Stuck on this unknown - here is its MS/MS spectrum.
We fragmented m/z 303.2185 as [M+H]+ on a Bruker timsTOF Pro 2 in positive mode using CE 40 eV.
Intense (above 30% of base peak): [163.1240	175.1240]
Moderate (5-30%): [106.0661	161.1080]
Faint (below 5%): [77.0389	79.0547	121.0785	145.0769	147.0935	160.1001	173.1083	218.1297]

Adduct [M+H]+ -> M = 303.2185 - 1.0073 = 302.2112 Da
Exam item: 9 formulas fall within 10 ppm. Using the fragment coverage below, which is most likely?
C17H26N4O +1.9 ppm, 98%
C14H27FN4O2 -1.9 ppm, 6%
C10H23FN10 +7.0 ppm, 92%
Best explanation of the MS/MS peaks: C17H26N4O (+1.9 ppm, RDBE 7).
Assign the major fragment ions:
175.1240 C11H15N2+, loss of C6H12N2O
173.1083 C11H13N2+, loss of C6H14N2O
163.1240 C10H15N2+, loss of C7H12N2O
161.1080 C10H13N2+, loss of C7H14N2O
106.0661 C7H8N+, loss of C10H19N3O
Each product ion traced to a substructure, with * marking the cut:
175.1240 *Cc1ccc(C)nc1N1CCCC1
173.1083 *Cc1ccc(C)nc1N1CCCC1
163.1240 *c1ccc(C)nc1N1CCCC1
161.1080 *c1ccc(C)nc1N1CCCC1
Name: 1-{[6-methyl-2-(pyrrolidin-1-yl)pyridin-3-yl]methyl}-3-(1-methylcyclobutyl)urea; Formula: C17H26N4O; SMILES: Cc1ccc(CNC(=O)NC2(C)CCC2)c(N2CCCC2)n1
